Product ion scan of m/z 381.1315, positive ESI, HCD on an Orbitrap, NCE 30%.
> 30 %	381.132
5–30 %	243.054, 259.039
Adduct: [M+Na]+
Neutral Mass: 358.1416
Formula: C20H22O6
Name: 3,4,2',4',6'-PENTAMETHOXYCHALCONE
Smiles: COc1cc(OC)c(C(=O)C=Cc2ccc(OC)c(OC)c2)c(OC)c1
